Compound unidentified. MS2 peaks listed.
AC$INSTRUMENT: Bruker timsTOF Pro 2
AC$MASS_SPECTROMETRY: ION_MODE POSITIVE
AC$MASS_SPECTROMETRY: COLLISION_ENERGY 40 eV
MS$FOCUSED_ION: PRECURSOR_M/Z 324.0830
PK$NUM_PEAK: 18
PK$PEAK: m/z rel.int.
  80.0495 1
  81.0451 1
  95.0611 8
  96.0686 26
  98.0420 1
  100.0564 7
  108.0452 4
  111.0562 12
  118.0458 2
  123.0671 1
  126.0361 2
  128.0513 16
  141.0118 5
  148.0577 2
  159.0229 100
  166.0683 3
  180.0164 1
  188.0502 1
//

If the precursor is [M+H]+, then M = 324.0830 - 1.0073 = 323.0757 Da.
Filtering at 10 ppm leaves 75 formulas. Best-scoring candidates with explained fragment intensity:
C9H9F4N7O2 +1.0 ppm, 100%
C11H15F2N3O4S +1.8 ppm, 100%
C12H11F2N7S -2.3 ppm, 100%
C11H18FN3O3S2 -5.1 ppm, 100%
Fragment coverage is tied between C11H15F2N3O4S and C9H9F4N7O2; the assignment is C11H15F2N3O4S (+1.8 ppm, RDBE 5).
Fragment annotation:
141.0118 C5H5N2OS+, loss of C6H11F2NO3
100.0564 C5H7FN+, loss of C6H9FN2O4S
96.0686 C5H8N2+, loss of C6H8F2NO4S
Fragment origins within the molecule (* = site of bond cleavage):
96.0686 *c1c(C)n[nH]c1C
Pretty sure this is Cc1n[nH]c(C)c1S(=O)(=O)N1CCC(C(=O)O)C(F)(F)C1 - formula checks out as C11H15F2N3O4S.
